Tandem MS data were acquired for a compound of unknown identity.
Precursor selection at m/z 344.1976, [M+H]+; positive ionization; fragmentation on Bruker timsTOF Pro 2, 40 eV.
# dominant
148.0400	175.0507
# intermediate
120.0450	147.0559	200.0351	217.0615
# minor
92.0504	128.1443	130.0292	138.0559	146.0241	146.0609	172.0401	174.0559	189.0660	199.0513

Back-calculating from [M+H]+, 344.1976 - 1.0073 yields a neutral mass of 343.1903 Da.
Only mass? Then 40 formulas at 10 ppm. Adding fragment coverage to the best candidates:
C19H25N3O3 +2.1 ppm, 98%
C14H26ClN7O +4.6 ppm, 56%
C13H26N7O2P +5.1 ppm, 48%
C12H22FN9O2 +6.6 ppm, 47%
Highest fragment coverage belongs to C19H25N3O3, which deviates by +2.1 ppm and has RDBE 9.
Explaining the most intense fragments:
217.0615 C11H9N2O3+, loss of C8H17N
200.0351 C11H6NO3+, loss of C8H20N2
175.0507 C9H7N2O2+, loss of C10H19NO
172.0401 C10H6NO2+, loss of C9H20N2O
148.0400 C8H6NO2+, loss of C11H20N2O
147.0559 C8H7N2O+, loss of C11H19NO2
120.0450 C7H6NO+, loss of C12H20N2O2
Annotated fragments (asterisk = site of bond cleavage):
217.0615 *C(=O)CC1NC(=O)c2ccccc2NC1=O
175.0507 *C1NC(=O)c2ccccc2NC1=O
148.0400 *C(=O)Nc1ccccc1C(*)=O
All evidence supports C19H25N3O3 with the connectivity CCC(CC)N(C(=O)CC1NC(=O)c2ccccc2NC1=O)C1CC1.
Stereo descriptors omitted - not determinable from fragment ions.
